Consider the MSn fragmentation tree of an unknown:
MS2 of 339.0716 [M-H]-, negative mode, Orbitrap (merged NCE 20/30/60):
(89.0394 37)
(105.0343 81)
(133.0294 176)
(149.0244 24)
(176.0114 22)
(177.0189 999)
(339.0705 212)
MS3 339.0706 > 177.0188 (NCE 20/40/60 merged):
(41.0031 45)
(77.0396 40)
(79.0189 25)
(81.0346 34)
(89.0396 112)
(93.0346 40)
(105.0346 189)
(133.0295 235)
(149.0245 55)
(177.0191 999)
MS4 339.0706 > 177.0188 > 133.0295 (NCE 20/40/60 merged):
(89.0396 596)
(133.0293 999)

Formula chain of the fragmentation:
C15H15O9- -(C6H10O5)-> C9H5O4- -(CO2)-> C8H5O2-
FORMULA	C15H16O9
NP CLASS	Shikimates and Phenylpropanoids; Coumarins
SMILES	O=c1ccc2cc(OC3OC(CO)C(O)C(O)C3O)c(O)cc2o1
NAME	Esculin
REPORTED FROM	Fraxinus ornus, Fraxinus longicuspis, Taraxacum officinale, among others
